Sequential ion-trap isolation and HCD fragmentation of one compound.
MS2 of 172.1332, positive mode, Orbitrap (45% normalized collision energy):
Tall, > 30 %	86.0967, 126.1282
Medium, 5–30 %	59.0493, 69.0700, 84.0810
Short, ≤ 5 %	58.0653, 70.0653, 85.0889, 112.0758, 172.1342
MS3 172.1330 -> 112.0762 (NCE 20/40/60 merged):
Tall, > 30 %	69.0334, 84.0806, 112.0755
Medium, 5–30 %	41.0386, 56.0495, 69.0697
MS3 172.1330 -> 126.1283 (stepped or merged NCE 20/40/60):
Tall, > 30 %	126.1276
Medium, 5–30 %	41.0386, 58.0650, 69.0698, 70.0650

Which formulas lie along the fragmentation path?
C9H18NO2+ -(C3H8O)-> C6H10NO+
C9H18NO2+ -(CH2O2)-> C8H16N+
Q: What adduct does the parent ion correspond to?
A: [M+H]+
Q: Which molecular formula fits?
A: C9H17NO2
Q: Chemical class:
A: Organic acids and derivatives > Carboxylic acids and derivatives
Q: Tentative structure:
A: CC(C)(C(=O)O)N1CCCCC1
